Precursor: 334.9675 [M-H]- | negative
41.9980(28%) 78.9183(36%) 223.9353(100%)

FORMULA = C13H9BrN2O4
FRAGMENTS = 223.9353 C8H3BrNO2-; 78.9183 Br-; 41.9980 CNO-
RDBE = 10
GROUPS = imide, benzene ring, aryl bromide
SMILES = O=C1CCC(N2C(=O)c3ccc(Br)cc3C2=O)C(=O)N1
INSTRUMENT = Orbitrap ID-X
COLLISION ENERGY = NCE 60
